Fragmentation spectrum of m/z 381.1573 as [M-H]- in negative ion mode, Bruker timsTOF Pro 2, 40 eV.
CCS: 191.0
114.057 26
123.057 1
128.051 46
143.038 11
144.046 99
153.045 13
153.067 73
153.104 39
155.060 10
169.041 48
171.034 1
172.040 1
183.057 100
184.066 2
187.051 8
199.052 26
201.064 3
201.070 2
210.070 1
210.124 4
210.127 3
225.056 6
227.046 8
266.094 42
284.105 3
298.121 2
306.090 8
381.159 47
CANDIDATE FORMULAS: C20H22N4O4 (+1.2 ppm), C14H28Cl2N6O2 (-1.3 ppm), C19H26O8 (+4.7 ppm), C11H25F3N4O7 (-7.7 ppm), C15H25ClF6N2 (+9.2 ppm); 91 CHNOPSFCl formulas within 10 ppm
FORMULA: C20H22N4O4
SMILES: N1(C(=O)CNC(=O)c2cnc3ccccc3c2O)CCCC1C(=O)NC1CC1
